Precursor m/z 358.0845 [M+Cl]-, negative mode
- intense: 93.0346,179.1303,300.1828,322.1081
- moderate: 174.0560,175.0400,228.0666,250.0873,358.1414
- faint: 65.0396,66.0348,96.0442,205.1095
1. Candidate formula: C19H17NO4
2. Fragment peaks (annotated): 322.1081 C19H16NO4-, 250.0873 C16H12NO2-, 93.0346 C6H5O-
3. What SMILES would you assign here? Cc1cc(=O)oc2cc(NC(=O)C(C)Oc3ccccc3)ccc12
4. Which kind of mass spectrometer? Orbitrap ID-X, MSn scans merged into one pseudo-MS2
5. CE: merged NCE 15/20/40/60
